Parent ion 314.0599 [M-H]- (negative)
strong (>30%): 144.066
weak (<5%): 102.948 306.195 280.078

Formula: C14H15ClFNO4
Fragments: 144.066 C6H10NO3-
Smiles: O=C(O)CC1CN(C(=O)Cc2c(F)cccc2Cl)CCO1
Name: 2-{4-[2-(2-chloro-6-fluorophenyl)acetyl]morpholin-2-yl}acetic acid
Instrument: Bruker timsTOF Pro 2
Collision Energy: 20 eV
Ccs: 252.7
